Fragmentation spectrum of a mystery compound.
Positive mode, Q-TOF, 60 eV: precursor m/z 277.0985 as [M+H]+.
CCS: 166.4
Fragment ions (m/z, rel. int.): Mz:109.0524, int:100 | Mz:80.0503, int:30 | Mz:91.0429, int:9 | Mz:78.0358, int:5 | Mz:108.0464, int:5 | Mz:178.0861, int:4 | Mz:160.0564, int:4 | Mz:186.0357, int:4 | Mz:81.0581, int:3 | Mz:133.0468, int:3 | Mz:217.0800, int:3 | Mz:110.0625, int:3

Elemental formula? C14H13FN2O3. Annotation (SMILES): COc1cc(F)ccc1NC(=O)c1ccn(C)c(=O)c1.
